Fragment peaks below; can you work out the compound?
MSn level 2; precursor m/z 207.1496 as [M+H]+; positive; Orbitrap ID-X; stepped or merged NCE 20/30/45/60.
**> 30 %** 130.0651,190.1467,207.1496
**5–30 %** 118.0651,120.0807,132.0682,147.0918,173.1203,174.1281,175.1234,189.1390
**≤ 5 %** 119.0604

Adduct [M+H]+ -> M = 207.1496 - 1.0073 = 206.1423 Da
Mass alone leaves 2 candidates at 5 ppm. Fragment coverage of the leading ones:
C12H18N2O +2.0 ppm, 64%
C9H19FN2O2 -3.6 ppm, 3%
Chosen: C12H18N2O. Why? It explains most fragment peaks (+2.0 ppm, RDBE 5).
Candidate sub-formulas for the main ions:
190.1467 C12H18N2+, loss of HO
189.1390 C12H17N2+, loss of water (H2O)
175.1234 C11H15N2+, loss of CH4O
173.1203 C12H15N+, loss of H4NO
147.0918 C9H11N2+, loss of C3H8O
130.0651 C9H8N+, loss of C3H11NO
120.0807 C8H10N+, loss of C4H9NO
Observed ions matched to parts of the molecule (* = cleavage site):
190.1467 *NC=Nc1ccc(CCCC)cc1C
189.1390 *NC=Nc1ccc(CCCC)cc1C
173.1203 *C=Nc1ccc(CCCC)cc1C
147.0918 *Cc1ccc(N=CN*)c(C)c1
Assign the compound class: Toluenes
This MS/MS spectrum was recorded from c1(N=CNO)ccc(CCCC)cc1C, which has the formula C12H18N2O.
